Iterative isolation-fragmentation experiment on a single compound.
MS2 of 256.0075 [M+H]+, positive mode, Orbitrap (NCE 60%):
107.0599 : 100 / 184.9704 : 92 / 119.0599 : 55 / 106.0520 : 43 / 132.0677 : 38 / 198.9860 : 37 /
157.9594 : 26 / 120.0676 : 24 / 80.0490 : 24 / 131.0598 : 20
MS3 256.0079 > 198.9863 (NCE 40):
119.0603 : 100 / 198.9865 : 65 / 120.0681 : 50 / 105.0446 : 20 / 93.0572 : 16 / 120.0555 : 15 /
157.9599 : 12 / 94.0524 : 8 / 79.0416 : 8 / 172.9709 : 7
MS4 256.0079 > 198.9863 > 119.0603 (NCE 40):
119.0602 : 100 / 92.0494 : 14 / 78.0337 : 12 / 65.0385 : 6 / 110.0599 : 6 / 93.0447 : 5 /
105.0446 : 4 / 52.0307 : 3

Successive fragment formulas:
C9H11BrN3O+ -(C2H3NO)-> C7H8BrN2+ -(BrH)-> C7H7N2+
Formula	C9H10BrN3O
Smiles	O=C1CN(c2cncc(Br)c2)CCN1
